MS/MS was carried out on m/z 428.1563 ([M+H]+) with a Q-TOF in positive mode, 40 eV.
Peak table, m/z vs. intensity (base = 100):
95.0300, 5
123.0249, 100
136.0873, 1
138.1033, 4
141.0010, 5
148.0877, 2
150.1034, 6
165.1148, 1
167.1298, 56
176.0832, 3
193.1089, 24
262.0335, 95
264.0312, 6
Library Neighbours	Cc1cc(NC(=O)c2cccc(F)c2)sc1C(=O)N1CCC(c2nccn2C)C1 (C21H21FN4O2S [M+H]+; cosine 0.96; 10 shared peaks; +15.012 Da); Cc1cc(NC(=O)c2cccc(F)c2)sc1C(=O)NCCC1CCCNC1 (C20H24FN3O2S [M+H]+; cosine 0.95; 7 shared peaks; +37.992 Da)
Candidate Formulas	C21H22FN5O2S (+2.8 ppm), C17H22FN5O7 (-3.0 ppm), C14H25F4NO9 (+5.8 ppm), C23H23F2N3OS (-9.3 ppm); 177 CHNOPSFCl formulas within 10 ppm
Formula	C21H22FN5O2S
Smiles	Cc1nc(C2CCCN(C(=O)c3sc(NC(=O)c4cccc(F)c4)cc3C)C2)n[nH]1
